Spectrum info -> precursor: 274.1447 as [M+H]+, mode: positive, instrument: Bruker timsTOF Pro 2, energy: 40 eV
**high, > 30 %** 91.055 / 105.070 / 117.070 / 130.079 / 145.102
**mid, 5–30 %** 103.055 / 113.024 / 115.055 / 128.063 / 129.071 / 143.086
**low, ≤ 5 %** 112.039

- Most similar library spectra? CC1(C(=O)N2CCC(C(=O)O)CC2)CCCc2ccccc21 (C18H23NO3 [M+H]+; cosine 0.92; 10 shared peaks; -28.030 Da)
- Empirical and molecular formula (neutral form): C16H19NO3
- Any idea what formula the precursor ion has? C16H20NO3+
- Hydrogen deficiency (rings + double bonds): 8
- Structure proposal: CC1(c2ccccc2)CC(NC(=O)C2CC2C(=O)O)C1
